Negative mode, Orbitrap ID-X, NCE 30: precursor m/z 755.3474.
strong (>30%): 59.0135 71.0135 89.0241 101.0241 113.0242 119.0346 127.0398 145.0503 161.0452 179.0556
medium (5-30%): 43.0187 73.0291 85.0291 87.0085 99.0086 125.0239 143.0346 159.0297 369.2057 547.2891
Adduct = [M+HCOO]-
Formula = C36H54O14
Smiles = COC1C(O)C(OC2CCC3(C=O)C(CCC4C3CCC3(C)C(C5=CC(=O)OC5)CCC43O)C2)OC(C)C1OC1OC(CO)C(O)C(O)C1O
Name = Boivinide A
